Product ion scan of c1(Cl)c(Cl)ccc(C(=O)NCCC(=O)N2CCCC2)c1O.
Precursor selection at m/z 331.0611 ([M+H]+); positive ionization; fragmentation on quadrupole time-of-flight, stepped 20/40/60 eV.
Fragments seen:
72.081	391
126.092	514
132.961	251
143.118	298
188.951	999
217.978	80
259.988	297
331.062	183
CCS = 174.1
